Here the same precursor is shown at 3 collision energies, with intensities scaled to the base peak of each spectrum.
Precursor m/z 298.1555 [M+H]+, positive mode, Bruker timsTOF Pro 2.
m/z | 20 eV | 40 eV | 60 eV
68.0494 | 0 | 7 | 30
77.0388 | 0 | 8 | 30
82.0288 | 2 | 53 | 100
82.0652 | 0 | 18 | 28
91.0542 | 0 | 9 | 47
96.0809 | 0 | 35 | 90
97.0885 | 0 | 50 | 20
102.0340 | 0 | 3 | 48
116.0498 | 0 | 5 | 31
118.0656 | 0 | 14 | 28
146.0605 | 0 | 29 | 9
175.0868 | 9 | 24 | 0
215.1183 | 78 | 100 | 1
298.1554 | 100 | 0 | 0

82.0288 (C4H4NO+) becomes the base peak at high energy, while 298.1554 (C17H20N3O2+) holds that role at low energy.
FRAGMENTS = 215.1183 C13H15N2O+; 175.0868 C10H11N2O+; 146.0605 C9H8NO+; 118.0656 C8H8N+; 116.0498 C8H6N+; 102.0340 C7H4N+; 97.0885 C6H11N+; 96.0809 C6H10N+
FORMULA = C17H19N3O2
SMILES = Cc1cc(C2CCCN2CCOc2cccc(C#N)c2)on1
NAME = 3-{2-[2-(3-methyl-1,2-oxazol-5-yl)pyrrolidin-1-yl]ethoxy}benzonitrile
